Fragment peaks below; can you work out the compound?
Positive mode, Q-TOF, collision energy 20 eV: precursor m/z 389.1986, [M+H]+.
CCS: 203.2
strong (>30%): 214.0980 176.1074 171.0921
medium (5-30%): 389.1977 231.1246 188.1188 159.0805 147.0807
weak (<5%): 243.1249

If [M+H]+ is correct, the neutral compound is 389.1986 - 1.0073 = 388.1913 Da.
Formula: C23H24N4O2, +3.6 ppm, RDBE 14 (one of 89 candidates at 10 ppm).
Proposed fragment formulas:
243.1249 C13H15N4O+, loss of C10H10O
231.1246 C12H15N4O+, loss of C11H10O
214.0980 C12H12N3O+, loss of C11H13NO
188.1188 C11H14N3+, loss of C12H11NO2
176.1074 C11H14NO+, loss of C12H11N3O
171.0921 C11H11N2+, loss of C12H14N2O2
159.0805 C11H11O+, loss of C12H14N4O
147.0807 C10H11O+, loss of C13H14N4O
Assigned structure CC(NC(=O)N1CC=C(c2ccc(O)cc2)CC1)c1ccccc1-n1cccn1; molecular formula C23H24N4O2.
